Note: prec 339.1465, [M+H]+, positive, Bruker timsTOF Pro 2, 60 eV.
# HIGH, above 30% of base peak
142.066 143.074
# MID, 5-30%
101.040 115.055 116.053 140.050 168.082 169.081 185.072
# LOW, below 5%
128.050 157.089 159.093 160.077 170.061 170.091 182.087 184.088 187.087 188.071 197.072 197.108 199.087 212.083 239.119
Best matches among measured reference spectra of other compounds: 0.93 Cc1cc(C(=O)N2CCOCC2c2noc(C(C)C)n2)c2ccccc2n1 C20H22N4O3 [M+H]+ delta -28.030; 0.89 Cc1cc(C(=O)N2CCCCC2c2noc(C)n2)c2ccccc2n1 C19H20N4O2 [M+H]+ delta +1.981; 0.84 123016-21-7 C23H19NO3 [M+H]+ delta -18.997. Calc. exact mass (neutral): 338.1379. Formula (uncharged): C18H18N4O3. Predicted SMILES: c1ccc2nc(C)cc(C(=O)N3CCOCC3c3noc(C)n3)c2c1.
